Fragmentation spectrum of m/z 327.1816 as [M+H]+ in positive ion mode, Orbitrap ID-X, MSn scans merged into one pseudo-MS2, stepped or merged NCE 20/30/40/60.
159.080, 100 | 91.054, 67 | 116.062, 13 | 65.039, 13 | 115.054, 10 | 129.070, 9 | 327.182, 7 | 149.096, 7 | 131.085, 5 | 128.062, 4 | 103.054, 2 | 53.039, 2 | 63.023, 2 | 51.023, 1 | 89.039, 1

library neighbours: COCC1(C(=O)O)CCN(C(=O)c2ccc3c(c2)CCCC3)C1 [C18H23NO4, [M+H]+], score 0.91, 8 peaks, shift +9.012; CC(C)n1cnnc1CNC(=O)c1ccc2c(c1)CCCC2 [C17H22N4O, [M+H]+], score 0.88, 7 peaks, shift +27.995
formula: C18H22N4O2
diagnostic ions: 91.054 = benzyl/tropylium
smiles: C1(c2nc(=O)[nH][nH]2)CCCCN1C(=O)c1ccc2c(c1)CCCC2
